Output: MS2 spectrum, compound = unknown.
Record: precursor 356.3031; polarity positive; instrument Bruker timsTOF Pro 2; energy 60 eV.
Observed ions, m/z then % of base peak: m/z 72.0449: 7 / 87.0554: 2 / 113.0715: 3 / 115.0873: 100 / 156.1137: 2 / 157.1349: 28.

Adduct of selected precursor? [M+H]+
Exact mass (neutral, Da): 355.2947
Which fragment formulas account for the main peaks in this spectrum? 157.1349 C8H17N2O+, 115.0873 C5H11N2O+, 72.0449 C3H6NO+
Looking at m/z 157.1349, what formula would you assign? C8H17N2O+
Which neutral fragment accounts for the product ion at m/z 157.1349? C10H21N3O
Formula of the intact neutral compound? C18H37N5O2
Candidate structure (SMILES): CCN(C(=O)NCCN1CCN(C(=O)N(CC)C(C)C)CC1)C(C)C
